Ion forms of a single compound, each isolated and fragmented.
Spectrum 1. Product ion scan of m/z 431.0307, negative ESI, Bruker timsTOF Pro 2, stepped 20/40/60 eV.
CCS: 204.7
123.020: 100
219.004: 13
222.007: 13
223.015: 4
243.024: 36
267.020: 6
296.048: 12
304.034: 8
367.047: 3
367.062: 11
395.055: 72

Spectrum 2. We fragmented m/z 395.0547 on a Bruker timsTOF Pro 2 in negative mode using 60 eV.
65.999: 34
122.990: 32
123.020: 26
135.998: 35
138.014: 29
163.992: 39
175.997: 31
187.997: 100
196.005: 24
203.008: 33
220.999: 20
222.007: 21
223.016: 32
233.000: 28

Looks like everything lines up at 396.0613 from 431.0307 as [M+Cl]-, 396.0620 from 395.0547 as [M-H]- neutral.
FORMULA: C15H11F3N6O2S
FRAGMENTS: from the [M-H]- precursor, 220.999 C10H3F2N2S-; 187.997 C10H3FNS-; 123.020 C5H3N2O2-
SMILES: O=C(N)Cn1cc(C(=O)Nc2nc(-c3c(F)cc(F)cc3F)c(C)s2)nn1
